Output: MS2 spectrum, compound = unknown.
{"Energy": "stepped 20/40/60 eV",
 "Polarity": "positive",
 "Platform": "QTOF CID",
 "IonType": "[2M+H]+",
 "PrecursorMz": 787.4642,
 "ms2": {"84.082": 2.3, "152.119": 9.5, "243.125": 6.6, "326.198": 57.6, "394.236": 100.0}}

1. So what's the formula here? C21H27N7O
2. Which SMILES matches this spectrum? CC(C)(C)c1cc(NC(=O)N2CCCC2Cn2ccnc2)n(-c2ccccn2)n1
3. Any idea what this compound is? N-[3-tert-butyl-1-(pyridin-2-yl)-1H-pyrazol-5-yl]-2-[(1H-imidazol-1-yl)methyl]pyrrolidine-1-carboxamide
